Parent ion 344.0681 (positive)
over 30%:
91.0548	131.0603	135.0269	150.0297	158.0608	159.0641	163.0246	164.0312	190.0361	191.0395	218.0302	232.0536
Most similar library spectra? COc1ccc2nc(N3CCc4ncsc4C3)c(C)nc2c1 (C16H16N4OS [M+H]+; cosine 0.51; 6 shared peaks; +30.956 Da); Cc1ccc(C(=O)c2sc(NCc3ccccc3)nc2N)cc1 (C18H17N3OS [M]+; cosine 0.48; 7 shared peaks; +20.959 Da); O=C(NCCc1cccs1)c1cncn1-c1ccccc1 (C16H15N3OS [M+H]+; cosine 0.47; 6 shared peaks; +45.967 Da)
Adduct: [M+H]+
Predicted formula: C14H12F3N3O2S
Name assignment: 6-{5-methyl-2-[(2,2,2-trifluoroethyl)amino]-1,3-thiazol-4-yl}-3,4-dihydro-2H-1,4-benzoxazin-3-one
Resolved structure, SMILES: Cc1sc(NCC(F)(F)F)nc1-c1ccc2c(c1)NC(=O)CO2
Which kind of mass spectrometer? Bruker timsTOF Pro 2
CE: 60 eV
Collision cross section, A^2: 179.3
